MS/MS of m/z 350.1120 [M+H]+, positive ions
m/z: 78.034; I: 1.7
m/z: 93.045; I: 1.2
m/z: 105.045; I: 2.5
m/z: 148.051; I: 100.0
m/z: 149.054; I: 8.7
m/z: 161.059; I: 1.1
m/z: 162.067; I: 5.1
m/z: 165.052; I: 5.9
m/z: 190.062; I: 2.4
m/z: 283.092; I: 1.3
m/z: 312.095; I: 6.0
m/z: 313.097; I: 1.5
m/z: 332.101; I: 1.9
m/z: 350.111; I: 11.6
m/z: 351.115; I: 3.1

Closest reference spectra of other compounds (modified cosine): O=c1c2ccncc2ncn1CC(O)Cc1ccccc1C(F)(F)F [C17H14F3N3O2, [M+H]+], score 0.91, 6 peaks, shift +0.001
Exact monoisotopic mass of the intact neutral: 349.1038
So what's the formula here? C17H14F3N3O2
Give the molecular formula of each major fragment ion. 312.095 C17H12F2N3O+, 165.052 C10H7F2+, 162.067 C8H8N3O+
Rings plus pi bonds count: 11
Structure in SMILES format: O=c1c2ccncc2ncn1CC(O)Cc1ccc(C(F)(F)F)cc1
Q: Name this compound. 3-{2-hydroxy-3-[4-(trifluoromethyl)phenyl]propyl}-3H,4H-pyrido[3,4-d]pyrimidin-4-one
Which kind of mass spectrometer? Bruker timsTOF Pro 2
Which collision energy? 40 eV
CCS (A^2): 167.6
